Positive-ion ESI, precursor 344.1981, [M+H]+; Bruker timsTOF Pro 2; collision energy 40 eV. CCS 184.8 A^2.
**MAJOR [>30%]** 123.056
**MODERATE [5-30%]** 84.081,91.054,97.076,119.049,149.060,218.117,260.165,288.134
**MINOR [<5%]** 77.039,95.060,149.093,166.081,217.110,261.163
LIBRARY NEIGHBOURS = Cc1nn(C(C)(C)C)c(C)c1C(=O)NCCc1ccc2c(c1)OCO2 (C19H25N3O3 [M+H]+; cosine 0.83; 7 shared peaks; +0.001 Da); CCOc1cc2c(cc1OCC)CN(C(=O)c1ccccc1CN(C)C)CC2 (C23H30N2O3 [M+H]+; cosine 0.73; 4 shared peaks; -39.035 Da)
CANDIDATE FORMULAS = C16H32ClF2NS (-1.1 ppm), C9H26FN9O2S (-1.7 ppm), C19H25N3O3 (+3.6 ppm); 39 CHNOPSFCl formulas within 10 ppm
FORMULA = C19H25N3O3
FRAGMENTS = 288.134 C15H18N3O3+; 149.060 C9H9O2+; 123.056 C6H7N2O+; 119.049 C8H7O+; 91.054 C7H7+
NEUTRAL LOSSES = C4H8 (butene) to 288.134
SMILES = c1cc2c(cc1CCNC(=O)c1cnn(C(C)(C)C)c1CC)OCO2
